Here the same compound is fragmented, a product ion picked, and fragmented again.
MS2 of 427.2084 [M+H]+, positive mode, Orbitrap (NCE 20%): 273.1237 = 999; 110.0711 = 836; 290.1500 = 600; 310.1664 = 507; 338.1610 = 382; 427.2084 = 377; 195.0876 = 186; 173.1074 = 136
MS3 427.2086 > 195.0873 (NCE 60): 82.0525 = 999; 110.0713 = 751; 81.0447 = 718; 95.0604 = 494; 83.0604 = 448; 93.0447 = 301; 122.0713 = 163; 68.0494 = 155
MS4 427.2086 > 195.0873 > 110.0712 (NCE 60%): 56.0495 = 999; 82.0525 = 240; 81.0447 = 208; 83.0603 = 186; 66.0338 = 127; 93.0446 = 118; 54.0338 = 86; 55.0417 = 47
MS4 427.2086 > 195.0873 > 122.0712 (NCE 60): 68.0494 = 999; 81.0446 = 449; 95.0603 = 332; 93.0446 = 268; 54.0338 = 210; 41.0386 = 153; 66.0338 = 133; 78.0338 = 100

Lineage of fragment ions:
C21H27N6O4+ -(C13H16N2O2)-> C8H11N4O2+ -(C3H3NO2)-> C5H8N3+
C21H27N6O4+ -(C13H16N2O2)-> C8H11N4O2+ -(C2H3NO2)-> C6H8N3+
Q: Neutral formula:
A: C21H26N6O4
Q: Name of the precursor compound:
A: His-[D-2-ME-Trp]-Ala
Q: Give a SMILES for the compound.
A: Cc1[nH]c2ccccc2c1CC(NC(=O)C(N)Cc1cnc[nH]1)C(=O)NC(C)C(=O)O
